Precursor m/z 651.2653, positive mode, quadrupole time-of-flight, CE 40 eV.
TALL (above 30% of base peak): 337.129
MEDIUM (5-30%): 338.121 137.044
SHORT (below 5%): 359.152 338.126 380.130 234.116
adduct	[2M+Na]+
formula	C16H18N4O3
groups	amide; methoxy; benzene ring
smiles	c1cnc(N)c(C(=O)N2CCc3cc(OC)c(OC)cc3C2)n1
